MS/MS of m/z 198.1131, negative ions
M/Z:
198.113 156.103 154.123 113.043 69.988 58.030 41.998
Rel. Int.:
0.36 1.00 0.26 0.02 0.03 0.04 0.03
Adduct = [M-H]-
Formula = C10H17NO3
Fragments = 156.103 C8H14NO2-; 154.123 C9H16NO-; 58.030 C2H4NO-
Groups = carboxylic acid, amide
Smiles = CC(=O)NC1(C(=O)O)CCCCCC1
Name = 1-acetamidocycloheptane-1-carboxylic acid
Instrument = Orbitrap ID-X, MSn scans merged into one pseudo-MS2
Collision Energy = stepped or merged NCE 20/30/40/60
